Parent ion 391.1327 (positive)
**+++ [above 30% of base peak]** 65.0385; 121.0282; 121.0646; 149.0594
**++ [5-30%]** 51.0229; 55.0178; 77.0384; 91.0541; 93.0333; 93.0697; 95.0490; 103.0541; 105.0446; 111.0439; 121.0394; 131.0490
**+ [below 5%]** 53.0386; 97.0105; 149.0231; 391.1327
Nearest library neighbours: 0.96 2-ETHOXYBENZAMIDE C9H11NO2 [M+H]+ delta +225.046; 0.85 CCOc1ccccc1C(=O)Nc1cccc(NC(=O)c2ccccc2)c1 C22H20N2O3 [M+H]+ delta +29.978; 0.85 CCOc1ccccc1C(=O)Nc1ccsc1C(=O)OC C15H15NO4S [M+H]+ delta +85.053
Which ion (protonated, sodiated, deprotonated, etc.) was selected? [M+H]+
Formula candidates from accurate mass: C19H22N2O5S (+1.2 ppm), C12H17ClF2N10O (+2.8 ppm), C14H23ClN6O3S (+3.4 ppm), C10H27N6O4PS2 (-4.8 ppm); 72 CHNOPSFCl formulas within 5 ppm
Write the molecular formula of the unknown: C19H22N2O5S
Which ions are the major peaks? 149.0594 C9H9O2+, 121.0646 C8H9O+, 121.0282 C7H5O2+, 77.0384 C6H5+, 65.0385 C5H5+
Deduced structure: CCOc1ccccc1C(=O)Nc1cc(N2CCCS2(=O)=O)ccc1OC
Which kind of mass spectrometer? Orbitrap ID-X, MSn scans merged into one pseudo-MS2
Which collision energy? merged NCE 20/30/40/60
